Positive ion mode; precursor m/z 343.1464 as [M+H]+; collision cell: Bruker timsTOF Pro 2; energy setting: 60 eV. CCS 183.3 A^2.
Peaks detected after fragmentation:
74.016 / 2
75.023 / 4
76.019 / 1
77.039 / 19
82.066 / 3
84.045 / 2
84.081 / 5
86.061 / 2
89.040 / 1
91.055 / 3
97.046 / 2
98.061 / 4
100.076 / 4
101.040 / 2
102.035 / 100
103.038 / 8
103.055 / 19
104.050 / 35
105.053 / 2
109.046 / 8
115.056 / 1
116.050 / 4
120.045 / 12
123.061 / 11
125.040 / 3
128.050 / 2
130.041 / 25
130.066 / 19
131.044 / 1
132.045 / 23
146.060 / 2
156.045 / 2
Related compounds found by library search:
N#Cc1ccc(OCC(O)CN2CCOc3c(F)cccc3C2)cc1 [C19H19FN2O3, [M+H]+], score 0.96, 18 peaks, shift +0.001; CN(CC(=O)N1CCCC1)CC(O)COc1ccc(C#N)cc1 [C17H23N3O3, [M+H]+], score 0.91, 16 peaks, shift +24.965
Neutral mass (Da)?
342.1380
State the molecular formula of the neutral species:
C19H19FN2O3
Looking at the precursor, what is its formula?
C19H20FN2O3+
What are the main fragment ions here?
130.066 C9H8N+, 130.041 C9H6O+, 123.061 C8H8F+, 109.046 C7H6F+, 84.081 C5H10N+
Rings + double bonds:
11
Annotated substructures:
alcohol, tertiary amine, nitrile, benzene ring, aryl fluoride
Which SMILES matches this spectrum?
N#Cc1ccc(OCC(O)CN2CCOc3cccc(F)c3C2)cc1
